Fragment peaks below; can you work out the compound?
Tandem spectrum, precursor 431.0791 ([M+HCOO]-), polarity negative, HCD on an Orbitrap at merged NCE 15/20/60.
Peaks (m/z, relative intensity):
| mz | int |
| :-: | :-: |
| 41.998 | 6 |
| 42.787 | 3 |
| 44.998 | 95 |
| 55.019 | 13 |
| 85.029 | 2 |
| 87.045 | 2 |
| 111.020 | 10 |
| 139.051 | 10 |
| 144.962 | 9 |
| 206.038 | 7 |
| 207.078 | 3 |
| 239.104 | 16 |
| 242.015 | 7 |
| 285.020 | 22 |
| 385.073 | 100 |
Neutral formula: C17H20Cl2N2O4
Output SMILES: COC(=O)C(C)CNC(=O)C1CCCN1C(=O)c1cc(Cl)cc(Cl)c1
